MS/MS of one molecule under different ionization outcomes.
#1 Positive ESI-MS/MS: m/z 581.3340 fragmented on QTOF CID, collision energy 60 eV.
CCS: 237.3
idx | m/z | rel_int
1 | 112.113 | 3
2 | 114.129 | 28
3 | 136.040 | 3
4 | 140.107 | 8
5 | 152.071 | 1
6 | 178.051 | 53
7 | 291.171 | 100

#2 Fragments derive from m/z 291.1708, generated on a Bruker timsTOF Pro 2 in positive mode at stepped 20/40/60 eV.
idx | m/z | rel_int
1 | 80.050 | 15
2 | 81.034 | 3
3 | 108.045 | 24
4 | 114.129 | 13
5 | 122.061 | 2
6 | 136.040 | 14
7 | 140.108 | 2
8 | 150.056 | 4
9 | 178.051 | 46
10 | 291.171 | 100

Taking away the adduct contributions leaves 290.1634 from 581.3340 as [2M+H]+, 290.1635 from 291.1708 as [M+H]+.
formula: C16H22N2O3
fragments: from the [M+H]+ precursor, 178.051 C9H8NO3+; 136.040 C7H6NO2+; 114.129 C7H16N+; 108.045 C6H6NO+; 80.050 C5H6N+
smiles: CC(=O)Nc1ccc(O)c(C(=O)N2CCCCCCC2)c1
name: N-[3-(azocane-1-carbonyl)-4-hydroxyphenyl]acetamide
